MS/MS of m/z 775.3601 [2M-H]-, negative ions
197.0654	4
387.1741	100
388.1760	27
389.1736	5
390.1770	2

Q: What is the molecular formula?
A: C21H28N2O3S
Q: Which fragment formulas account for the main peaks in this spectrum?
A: 197.0654 C10H13O2S-
Q: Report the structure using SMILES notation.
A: CCCC(=O)Nc1cccc(NS(=O)(=O)c2ccc(CC(C)C)cc2)c1C
Q: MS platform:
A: Bruker timsTOF Pro 2
Q: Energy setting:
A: 60 eV
